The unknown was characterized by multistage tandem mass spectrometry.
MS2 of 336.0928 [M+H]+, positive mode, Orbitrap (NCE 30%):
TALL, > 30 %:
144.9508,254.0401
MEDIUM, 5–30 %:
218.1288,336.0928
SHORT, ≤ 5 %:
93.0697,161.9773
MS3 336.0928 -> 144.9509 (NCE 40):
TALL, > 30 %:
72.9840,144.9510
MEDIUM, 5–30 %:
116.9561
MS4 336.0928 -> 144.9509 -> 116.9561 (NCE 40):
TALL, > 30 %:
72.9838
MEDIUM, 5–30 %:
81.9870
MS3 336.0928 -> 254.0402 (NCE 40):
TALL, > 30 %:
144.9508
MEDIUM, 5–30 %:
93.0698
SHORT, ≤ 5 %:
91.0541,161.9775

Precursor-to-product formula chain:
C16H19ClN3OS+ -(C11H17N3)-> C5H2ClOS+ -(CO)-> C4H2ClS+
C16H19ClN3OS+ -(C4H6N2)-> C12H13ClNOS+
formula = C16H18ClN3OS
smiles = Cc1cnn(C2CC3CCC(C2)N3C(=O)c2ccc(Cl)s2)c1
